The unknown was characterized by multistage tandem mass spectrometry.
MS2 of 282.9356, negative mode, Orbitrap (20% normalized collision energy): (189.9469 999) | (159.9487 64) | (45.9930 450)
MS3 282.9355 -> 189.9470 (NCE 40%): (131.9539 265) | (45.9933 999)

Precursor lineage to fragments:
C7H5Cl2N2O4S- -(CH3NO2S)-> C6H2Cl2NO2-
Adduct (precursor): [M-H]-. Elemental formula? C7H6Cl2N2O4S. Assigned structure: S(=O)(=O)(NC)c1c(Cl)cc(Cl)cc1[N+](=O)[O-].
